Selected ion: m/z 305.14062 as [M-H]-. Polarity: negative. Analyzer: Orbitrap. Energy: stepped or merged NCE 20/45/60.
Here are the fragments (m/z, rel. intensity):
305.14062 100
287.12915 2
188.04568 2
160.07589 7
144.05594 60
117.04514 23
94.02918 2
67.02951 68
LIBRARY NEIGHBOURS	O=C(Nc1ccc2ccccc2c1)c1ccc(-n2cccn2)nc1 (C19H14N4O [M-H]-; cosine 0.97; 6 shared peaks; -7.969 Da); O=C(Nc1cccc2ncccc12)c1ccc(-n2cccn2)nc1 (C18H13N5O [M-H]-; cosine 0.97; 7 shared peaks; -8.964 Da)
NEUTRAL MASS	306.1481
CANDIDATE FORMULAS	C10H19F5N4O (0.0 ppm), C14H23FO6 (+0.1 ppm), C18H18N4O (-0.5 ppm), C11H15FN10 (+4.5 ppm); 14 CHNOPSFCl formulas within 5 ppm
FORMULA	C18H18N4O
GROUPS	amide, benzene ring, pyridine, pyrazole
SMILES	Cc1cc(C)c(NC(=O)c2ccc(-n3cccn3)nc2)c(C)c1
